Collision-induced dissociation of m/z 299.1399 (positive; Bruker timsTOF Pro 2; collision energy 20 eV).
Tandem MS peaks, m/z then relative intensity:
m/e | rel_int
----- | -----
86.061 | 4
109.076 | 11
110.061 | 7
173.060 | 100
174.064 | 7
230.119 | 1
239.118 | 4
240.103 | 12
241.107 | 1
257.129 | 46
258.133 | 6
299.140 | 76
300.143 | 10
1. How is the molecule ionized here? [M+H]+
2. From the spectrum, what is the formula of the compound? C17H18N2O3
3. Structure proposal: CCc1ccc2occ(C(=O)NCc3oc(C)nc3C)c2c1
